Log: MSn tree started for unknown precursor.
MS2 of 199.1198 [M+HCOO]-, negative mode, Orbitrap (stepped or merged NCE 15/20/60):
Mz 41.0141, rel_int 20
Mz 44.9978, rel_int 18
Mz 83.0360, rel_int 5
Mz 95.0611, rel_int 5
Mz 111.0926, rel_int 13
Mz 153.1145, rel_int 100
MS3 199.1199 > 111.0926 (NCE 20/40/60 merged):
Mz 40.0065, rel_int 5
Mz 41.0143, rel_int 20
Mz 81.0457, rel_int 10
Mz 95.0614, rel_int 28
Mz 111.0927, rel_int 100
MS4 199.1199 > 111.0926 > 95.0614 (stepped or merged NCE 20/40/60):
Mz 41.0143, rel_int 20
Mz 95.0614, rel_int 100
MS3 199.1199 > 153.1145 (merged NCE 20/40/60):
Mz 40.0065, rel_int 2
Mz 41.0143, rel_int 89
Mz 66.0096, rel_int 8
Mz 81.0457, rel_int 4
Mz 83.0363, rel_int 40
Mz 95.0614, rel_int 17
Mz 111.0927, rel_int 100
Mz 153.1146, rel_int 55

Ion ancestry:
C8H15N4O2- -(C2H4N2O2)-> C6H11N2- -(CH4)-> C5H7N2-
C8H15N4O2- -(CH2O2)-> C7H13N4-
1. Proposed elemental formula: C7H14N4
2. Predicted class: Organic nitrogen compounds > Organonitrogen compounds > Guanidines
3. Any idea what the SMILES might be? CCC(C)(C)N=C(N)NC#N
4. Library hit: Guancydine
